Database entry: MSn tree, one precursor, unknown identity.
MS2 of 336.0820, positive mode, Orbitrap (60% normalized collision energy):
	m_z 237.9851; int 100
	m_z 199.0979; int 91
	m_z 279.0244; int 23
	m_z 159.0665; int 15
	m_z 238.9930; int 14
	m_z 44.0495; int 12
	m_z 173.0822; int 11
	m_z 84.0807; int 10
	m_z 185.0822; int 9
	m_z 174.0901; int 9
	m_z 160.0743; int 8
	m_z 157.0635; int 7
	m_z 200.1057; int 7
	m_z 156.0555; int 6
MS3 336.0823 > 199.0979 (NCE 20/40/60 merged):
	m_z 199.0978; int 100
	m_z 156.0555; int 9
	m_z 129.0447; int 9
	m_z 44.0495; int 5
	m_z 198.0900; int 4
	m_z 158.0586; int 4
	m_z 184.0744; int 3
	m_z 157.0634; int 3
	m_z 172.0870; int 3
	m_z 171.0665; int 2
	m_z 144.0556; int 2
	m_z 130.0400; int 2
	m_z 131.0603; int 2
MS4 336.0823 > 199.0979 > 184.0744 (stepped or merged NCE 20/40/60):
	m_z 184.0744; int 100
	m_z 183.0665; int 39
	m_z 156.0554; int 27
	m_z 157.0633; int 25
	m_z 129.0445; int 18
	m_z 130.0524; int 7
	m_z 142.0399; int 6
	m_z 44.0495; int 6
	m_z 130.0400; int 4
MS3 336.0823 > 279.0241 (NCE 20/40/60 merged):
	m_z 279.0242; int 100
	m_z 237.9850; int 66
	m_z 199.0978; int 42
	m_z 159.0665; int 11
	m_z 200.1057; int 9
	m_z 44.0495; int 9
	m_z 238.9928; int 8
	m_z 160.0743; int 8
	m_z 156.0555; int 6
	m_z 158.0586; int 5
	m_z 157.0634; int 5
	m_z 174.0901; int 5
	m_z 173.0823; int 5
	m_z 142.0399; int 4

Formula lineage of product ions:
C14H19BrN5+ -(C3H8BrN)-> C11H11N4+ -(CH3)-> C10H8N4+
C14H19BrN5+ -(C3H7N)-> C11H12BrN4+
Adduct	[M+H]+
Formula	C14H18BrN5
Smiles	CN1CCN(c2ncnc3c2c(Br)cn3C2CC2)CC1
